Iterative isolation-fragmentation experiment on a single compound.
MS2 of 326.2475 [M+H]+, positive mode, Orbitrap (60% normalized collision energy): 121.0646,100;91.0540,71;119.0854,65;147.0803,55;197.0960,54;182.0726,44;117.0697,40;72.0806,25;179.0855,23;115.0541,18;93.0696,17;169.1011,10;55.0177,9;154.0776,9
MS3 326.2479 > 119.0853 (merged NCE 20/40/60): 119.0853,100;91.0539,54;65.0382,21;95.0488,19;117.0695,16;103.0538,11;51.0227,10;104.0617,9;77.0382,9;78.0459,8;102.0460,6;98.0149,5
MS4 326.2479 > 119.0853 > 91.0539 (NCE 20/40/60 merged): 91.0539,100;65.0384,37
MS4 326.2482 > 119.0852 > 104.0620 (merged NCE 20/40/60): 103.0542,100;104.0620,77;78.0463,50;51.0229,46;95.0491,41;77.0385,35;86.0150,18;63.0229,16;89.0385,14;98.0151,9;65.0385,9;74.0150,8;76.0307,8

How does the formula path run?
C22H32NO+ -(C13H21NO)-> C9H11+ -(C2H4)-> C7H7+
C22H32NO+ -(C13H21NO)-> C9H11+ -(CH3)-> C8H8+
Which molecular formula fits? C22H31NO. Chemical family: Diphenylmethanes. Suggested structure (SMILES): CC(C)N(CCC(c1ccccc1)c1cc(C)ccc1O)C(C)C. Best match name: tolterodine.
